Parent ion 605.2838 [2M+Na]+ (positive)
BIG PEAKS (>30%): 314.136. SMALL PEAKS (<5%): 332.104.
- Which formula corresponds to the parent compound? C16H21NO4
- Instrument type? Bruker timsTOF Pro 2
- CE: 40 eV
- Collision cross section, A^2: 247.2
